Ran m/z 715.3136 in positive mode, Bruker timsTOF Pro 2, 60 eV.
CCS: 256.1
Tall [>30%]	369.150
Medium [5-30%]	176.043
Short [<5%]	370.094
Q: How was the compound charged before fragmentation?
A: [2M+Na]+
Q: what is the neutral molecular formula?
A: C15H21F3N4O2
Q: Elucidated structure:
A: COc1nn(C)cc1NC(=O)N1C2CCC1CC(CC(F)(F)F)C2
